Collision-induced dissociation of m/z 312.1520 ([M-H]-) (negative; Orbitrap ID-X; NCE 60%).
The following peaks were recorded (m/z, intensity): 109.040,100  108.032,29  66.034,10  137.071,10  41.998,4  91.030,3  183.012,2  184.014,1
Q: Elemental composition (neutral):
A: C15H21F2N3O2
Q: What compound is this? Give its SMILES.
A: CCOc1cccc(NC(=O)NC2(C)CCC(F)(F)CC2)n1
